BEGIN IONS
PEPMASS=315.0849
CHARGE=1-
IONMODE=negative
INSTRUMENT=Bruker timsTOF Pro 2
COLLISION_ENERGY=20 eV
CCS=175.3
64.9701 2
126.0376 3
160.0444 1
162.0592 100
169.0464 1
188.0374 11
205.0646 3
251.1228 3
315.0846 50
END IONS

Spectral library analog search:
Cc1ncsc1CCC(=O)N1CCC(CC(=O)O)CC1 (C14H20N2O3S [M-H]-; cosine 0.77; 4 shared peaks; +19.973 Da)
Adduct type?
[M-H]-
Possible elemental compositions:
C13H18ClFN4S (-0.9 ppm), C13H20N2O3S2 (+2.0 ppm), C12H25ClO3S2 (-3.8 ppm), C13H13ClN8 (-9.5 ppm); 62 CHNOPSFCl formulas within 10 ppm
MolecularFormula:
C13H20N2O3S2
Name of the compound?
1-[(1,1-dioxo-1lambda6-thian-4-yl)methyl]-3-[(3-methylthiophen-2-yl)methyl]urea
Canonical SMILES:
Cc1ccsc1CNC(=O)NCC1CCS(=O)(=O)CC1
